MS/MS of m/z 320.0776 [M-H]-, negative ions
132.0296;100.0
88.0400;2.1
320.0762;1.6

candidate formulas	C15H15NO7 (+0.1 ppm), C9H16FN7OS2 (+2.2 ppm), C8H21ClN3O6P (-2.4 ppm), C10H16ClN5O5 (+2.7 ppm), C9H21Cl2N3O5 (-3.0 ppm); 34 CHNOPSFCl formulas within 5 ppm
formula	C15H15NO7
fragments	132.0296 C4H6NO4-
class	Hydroxycoumarins
name	Calcein Blue
smiles	Cc1cc(=O)oc2c(CN(CC(=O)O)CC(=O)O)c(O)ccc12
instrument	Orbitrap ID-X
collision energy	NCE 20%
